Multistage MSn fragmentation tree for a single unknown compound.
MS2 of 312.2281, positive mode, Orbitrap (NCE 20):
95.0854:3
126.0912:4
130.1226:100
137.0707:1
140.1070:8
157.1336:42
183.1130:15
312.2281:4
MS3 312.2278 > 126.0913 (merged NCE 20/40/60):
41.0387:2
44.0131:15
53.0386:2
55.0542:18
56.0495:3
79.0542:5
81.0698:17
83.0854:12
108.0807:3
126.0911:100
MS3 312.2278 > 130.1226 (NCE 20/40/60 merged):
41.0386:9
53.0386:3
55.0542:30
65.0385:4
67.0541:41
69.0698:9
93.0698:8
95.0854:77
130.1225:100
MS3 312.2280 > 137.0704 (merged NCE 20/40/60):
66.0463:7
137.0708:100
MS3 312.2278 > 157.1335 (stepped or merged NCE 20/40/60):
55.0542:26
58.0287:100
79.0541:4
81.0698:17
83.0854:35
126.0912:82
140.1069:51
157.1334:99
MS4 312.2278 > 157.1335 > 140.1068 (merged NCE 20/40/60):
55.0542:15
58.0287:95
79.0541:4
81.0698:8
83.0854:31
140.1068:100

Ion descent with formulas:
C16H30N3O3+ -(C9H18N2O2)-> C7H12NO+
C16H30N3O3+ -(C9H14N2O2)-> C7H16NO+
C16H30N3O3+ -(C9H21NO2)-> C7H9N2O+
C16H30N3O3+ -(C8H13NO2)-> C8H17N2O+ -(H3N)-> C8H14NO+
{"adduct": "[M+H]+", "formula": "C16H29N3O3", "smiles": "CNC(=O)C1CCC(NC(=O)NC2CCCCC2CO)CC1"}
